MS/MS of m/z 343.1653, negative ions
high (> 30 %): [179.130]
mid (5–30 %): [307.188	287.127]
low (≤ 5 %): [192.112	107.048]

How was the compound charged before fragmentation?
[M+Cl]-
Give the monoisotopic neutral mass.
308.1961
Molecular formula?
C14H24N6O2
Top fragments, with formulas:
307.188 C14H23N6O2-, 179.130 C9H15N4-
IHD?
6
Enter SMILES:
C(C)N1CCN(C(=O)NCCNC(C)=O)CC1c1ncc[nH]1
What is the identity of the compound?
N-(2-{[4-ethyl-3-(1H-imidazol-2-yl)piperazine-1-carbonyl]amino}ethyl)acetamide
Instrument:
Bruker timsTOF Pro 2
Energy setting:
20/40/60 eV combined
CCS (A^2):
180.3
